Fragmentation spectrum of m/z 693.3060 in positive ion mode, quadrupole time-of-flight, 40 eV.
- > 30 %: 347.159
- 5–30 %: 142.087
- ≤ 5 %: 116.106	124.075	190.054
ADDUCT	[2M+H]+
NEUTRAL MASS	346.1504
FORMULA	C16H21F3N2O3
GROUPS	alcohol; methoxy; urea; benzene ring; piperidine; trifluoromethyl
SMILES	COc1ccc(C(NC(=O)N2CCCC(CO)C2)C(F)(F)F)cc1
